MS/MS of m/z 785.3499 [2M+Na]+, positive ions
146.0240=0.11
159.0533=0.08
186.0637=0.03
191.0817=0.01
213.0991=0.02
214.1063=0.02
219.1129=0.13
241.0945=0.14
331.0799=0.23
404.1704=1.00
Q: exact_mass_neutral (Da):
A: 381.1801
Q: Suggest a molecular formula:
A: C20H23N5O3
Q: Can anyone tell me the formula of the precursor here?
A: C40H46N10NaO6+
Q: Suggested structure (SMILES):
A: CCN(CC)C(=O)c1ccccc1NC(=O)c1cc(Cn2cc(C)cn2)on1
Q: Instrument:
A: Bruker timsTOF Pro 2
Q: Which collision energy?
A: 60 eV
Q: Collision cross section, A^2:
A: 274.8
